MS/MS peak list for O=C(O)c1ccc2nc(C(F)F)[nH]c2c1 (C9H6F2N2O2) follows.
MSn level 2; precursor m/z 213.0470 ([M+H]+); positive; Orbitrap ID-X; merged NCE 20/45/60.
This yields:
83.0292 26
90.0338 103
92.0495 28
119.0605 72 C7H7N2+
120.0445 25
129.0448 103 C8H5N2+
130.0401 45
145.0398 43 C8H5N2O+
146.0238 29 C8H4NO2+
149.0512 124 C8H6FN2+
163.0505 65 C8H7N2O2+
167.0419 22 C8H5F2N2+
173.0349 175 C9H5N2O2+
193.0411 389 C9H6FN2O2+
213.0471 999 C9H7F2N2O2+
